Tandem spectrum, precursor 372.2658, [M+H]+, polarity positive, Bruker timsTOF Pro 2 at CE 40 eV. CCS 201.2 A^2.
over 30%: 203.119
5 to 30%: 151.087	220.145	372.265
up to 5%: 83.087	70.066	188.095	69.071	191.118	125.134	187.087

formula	C22H33N3O2
precursor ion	C22H34N3O2+
fragments	203.119 C12H15N2O+
rdbe	8
smiles	O=C(c1ccc(CN2CCN(CC3CCOCC3)CC2)cc1)N1CCCC1
